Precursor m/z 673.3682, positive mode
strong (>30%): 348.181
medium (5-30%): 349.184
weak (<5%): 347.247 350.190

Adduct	[2M+Na]+
Formula	C18H23N5O
Instrument	Bruker timsTOF Pro 2
Collision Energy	40 eV
Ccs	257.9
